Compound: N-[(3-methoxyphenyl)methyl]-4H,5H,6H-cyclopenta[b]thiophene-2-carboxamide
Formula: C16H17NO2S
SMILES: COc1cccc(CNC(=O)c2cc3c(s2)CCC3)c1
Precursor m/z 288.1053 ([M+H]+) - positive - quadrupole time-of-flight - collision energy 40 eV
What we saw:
Big peaks: [121.0653 [C8H9O+]]
Mid-size peaks: [91.0548 [C7H7+] 151.0218 [C8H7OS+] 77.0391 [C6H5+]]
Small peaks: [106.0417 [C7H6O+]]
